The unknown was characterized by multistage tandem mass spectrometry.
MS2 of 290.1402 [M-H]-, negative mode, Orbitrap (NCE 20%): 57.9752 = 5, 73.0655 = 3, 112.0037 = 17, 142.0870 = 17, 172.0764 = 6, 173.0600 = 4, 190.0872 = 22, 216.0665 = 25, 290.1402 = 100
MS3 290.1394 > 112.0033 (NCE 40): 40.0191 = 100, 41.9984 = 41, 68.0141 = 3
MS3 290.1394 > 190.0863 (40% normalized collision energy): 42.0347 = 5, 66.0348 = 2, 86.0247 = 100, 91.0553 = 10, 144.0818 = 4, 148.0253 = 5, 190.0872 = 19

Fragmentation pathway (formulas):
C16H20NO4- -(C12H18O)-> C4H2NO3-
C16H20NO4- -(C5H8O2)-> C11H12NO2-
{"formula": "C16H21NO4", "smiles": "CC(C)(C)OC(=O)N1CC(c2ccccc2)CC1C(=O)O"}
